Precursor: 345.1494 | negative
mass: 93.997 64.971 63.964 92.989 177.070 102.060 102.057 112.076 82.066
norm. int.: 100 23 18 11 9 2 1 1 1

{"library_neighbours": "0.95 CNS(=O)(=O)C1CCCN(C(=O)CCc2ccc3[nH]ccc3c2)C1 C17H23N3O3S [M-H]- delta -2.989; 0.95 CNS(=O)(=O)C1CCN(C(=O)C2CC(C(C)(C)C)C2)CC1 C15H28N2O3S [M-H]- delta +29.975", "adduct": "[M-H]-", "neutral_mass": "346.1562", "formula": "C15H26N2O5S", "fragments": "93.997 CH4NO2S-, 64.971 HO2S-, 63.964 O2S-", "smiles": "CN(CCC(=O)O)S(=O)(=O)C1CCCN(C(=O)C2CCCC2)C1", "instrument": "Bruker timsTOF Pro 2", "collision_energy": "60 eV", "ccs": "176.2"}
